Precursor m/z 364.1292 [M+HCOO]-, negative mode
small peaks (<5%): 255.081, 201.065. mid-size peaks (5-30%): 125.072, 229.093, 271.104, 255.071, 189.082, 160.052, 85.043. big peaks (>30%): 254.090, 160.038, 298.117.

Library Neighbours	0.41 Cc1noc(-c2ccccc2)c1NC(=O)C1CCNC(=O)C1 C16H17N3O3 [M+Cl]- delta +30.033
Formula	C14H17F4N3O
Precursor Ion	C15H18F4N3O3-
Smiles	O=C(NCCF)NC1CCN(c2ccccc2C(F)(F)F)C1
Instrument	Bruker timsTOF Pro 2
Collision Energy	40 eV
Ccs	178.1
